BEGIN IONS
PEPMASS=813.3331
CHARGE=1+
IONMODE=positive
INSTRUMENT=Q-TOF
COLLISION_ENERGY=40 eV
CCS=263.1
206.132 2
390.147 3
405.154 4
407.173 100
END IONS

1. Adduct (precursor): [2M+H]+
2. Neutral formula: C22H22N4O4
3. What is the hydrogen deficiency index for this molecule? 14
4. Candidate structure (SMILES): NC(=O)c1ccc(N2CCCC2)c(NC(=O)CCN2C(=O)c3ccccc3C2=O)c1
5. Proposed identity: 3-[3-(1,3-dioxo-2,3-dihydro-1H-isoindol-2-yl)propanamido]-4-(pyrrolidin-1-yl)benzamide
